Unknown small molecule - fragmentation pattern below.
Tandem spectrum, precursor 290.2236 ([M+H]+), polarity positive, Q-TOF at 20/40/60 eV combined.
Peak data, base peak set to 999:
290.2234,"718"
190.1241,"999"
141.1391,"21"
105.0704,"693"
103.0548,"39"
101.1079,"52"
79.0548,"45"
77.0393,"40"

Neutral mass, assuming [M+H]+: 290.2236 - 1.0073 = 289.2163 Da.
6 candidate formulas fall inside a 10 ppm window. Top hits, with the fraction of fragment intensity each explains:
C14H28FN3O2 -0.8 ppm, 4%
C17H27N3O +3.2 ppm, 100%
C10H24FN9 +8.5 ppm, 6%
C14H31N3OS -8.5 ppm, 4%
m/z 190.1241 -> C12H16NO+ (from C17H27N3O); no match within C10H24FN9.
Looks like C17H27N3O is the answer: fragments fit, +3.2 ppm, RDBE 6.
Proposed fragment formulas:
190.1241 C12H16NO+, loss of C5H12N2
105.0704 C8H9+, loss of C9H19N3O
103.0548 C8H7+, loss of C9H21N3O
101.1079 C5H13N2+, loss of C12H15NO
79.0548 C6H7+, loss of C11H21N3O
77.0393 C6H5+, loss of C11H23N3O; phenyl
Structural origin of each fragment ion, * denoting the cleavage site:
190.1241 *C(C)CNC(=O)Cc1ccc(C)cc1
105.0704 *Cc1ccc(C)cc1
103.0548 *Cc1ccc(C)cc1
101.1079 *N1CCN(C)CC1
Formula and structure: C17H27N3O; Cc1ccc(CC(=O)NCC(C)N2CCN(C)CC2)cc1
